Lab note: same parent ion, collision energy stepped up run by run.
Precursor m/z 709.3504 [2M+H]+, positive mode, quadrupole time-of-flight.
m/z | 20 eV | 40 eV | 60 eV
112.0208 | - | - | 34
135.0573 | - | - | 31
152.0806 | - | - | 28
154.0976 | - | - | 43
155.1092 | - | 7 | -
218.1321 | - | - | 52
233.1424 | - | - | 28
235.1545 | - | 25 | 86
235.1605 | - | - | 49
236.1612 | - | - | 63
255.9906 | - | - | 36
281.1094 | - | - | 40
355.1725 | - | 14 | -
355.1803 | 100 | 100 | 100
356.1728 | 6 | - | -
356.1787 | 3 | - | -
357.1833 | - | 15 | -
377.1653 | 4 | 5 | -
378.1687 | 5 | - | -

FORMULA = C16H26N4O3S
SMILES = CCc1ncncc1C(=O)NC1CCN(S(=O)(=O)C(C)(C)C)CC1
NAME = 4-ethyl-N-[1-(2-methylpropane-2-sulfonyl)piperidin-4-yl]pyrimidine-5-carboxamide
